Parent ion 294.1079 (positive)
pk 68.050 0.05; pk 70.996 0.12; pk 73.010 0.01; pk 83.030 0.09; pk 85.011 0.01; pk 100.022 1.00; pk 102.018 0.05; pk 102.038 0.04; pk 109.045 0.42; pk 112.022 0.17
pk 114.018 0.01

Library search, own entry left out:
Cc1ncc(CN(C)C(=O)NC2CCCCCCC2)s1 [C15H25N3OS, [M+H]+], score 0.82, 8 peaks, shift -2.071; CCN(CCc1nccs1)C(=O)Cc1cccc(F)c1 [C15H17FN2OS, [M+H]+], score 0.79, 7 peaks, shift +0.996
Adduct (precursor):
[M+H]+
Formula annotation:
C14H16FN3OS
Major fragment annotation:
112.022 C5H6NS+; 109.045 C7H6F+; 100.022 C4H6NS+
The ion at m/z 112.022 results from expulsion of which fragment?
C9H11FN2O
Total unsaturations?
8
Contained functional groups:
urea; benzene ring; thiazole; aryl fluoride
Report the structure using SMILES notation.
Cc1ncc(CN(C)C(=O)NCc2ccccc2F)s1
MS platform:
Bruker timsTOF Pro 2
CE:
60 eV
Collision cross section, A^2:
168.5
